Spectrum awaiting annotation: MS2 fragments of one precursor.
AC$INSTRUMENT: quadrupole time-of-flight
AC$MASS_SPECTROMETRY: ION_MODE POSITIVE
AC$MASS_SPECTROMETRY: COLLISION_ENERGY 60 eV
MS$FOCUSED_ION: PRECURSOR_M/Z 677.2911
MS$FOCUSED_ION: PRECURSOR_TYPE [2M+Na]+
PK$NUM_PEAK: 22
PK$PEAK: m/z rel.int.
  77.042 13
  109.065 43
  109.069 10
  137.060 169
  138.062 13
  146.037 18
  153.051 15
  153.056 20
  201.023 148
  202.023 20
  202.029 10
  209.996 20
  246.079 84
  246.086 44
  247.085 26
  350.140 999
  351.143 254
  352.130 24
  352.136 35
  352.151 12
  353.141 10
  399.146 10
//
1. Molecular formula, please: C16H25NO4S
2. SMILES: CCN(C1CCCCC1)S(=O)(=O)c1cc(OC)ccc1OC
3. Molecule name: N-cyclohexyl-N-ethyl-2,5-dimethoxybenzene-1-sulfonamide
